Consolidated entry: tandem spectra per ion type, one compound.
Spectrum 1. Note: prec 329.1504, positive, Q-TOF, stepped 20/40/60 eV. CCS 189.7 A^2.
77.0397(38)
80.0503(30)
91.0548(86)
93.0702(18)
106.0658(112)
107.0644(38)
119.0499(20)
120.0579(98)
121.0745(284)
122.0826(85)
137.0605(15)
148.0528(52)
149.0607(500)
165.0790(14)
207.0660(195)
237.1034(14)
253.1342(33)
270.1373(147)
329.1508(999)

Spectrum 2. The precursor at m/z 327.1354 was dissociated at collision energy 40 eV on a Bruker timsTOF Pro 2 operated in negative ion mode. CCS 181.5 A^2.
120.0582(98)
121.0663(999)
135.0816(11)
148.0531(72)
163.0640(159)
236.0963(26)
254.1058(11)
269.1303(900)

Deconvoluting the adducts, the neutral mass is 328.1431 from 329.1504 as [M+H]+, 328.1427 from 327.1354 as [M-H]-.
1. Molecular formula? C18H20N2O4
2. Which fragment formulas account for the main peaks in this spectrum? from the [M+H]+ precursor, 270.1373 C16H18N2O2+; 207.0660 C11H11O4+; 149.0607 C9H9O2+; 120.0579 C8H8O+; 106.0658 C7H8N+
3. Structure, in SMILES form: Cc1cc(C(=O)NC(C)c2cccnc2)cc(C)c1OCC(=O)O
